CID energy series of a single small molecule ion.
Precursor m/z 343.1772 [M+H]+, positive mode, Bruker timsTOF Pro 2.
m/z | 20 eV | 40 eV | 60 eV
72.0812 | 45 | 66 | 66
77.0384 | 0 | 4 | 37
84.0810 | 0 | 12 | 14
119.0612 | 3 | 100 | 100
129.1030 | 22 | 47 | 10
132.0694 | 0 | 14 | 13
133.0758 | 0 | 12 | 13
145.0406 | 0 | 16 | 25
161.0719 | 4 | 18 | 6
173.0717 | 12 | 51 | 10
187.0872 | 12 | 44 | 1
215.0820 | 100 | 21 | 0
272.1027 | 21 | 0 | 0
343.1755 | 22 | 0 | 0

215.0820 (C12H11N2O2+) dominates at low energy and 119.0612 (C7H7N2+) at high energy.
Question: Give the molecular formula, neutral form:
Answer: C18H22N4O3
Question: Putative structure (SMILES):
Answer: c1(CCCC(=O)NCC(=O)N2CCCC2)nc(-c2ccccc2)no1
Question: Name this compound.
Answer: N-[2-oxo-2-(pyrrolidin-1-yl)ethyl]-4-(3-phenyl-1,2,4-oxadiazol-5-yl)butanamide
